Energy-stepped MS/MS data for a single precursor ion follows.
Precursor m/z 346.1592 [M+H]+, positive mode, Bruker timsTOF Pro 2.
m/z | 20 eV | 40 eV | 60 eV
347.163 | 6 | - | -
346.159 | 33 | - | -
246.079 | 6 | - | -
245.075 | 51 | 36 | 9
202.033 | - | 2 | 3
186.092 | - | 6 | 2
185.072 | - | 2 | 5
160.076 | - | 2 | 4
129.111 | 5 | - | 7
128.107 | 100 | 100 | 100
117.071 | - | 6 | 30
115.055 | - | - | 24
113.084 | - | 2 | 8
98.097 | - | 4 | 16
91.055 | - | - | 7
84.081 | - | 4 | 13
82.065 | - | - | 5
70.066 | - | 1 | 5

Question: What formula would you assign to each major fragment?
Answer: 245.075 C13H13N2OS+, 128.107 C7H14NO+, 98.097 C6H12N+, 84.081 C5H10N+
Question: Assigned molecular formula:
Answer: C18H23N3O2S
Question: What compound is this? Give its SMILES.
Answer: S(CCN1CCOC(C)C1)c1nc(=O)c(C)c(-c2ccccc2)[nH]1
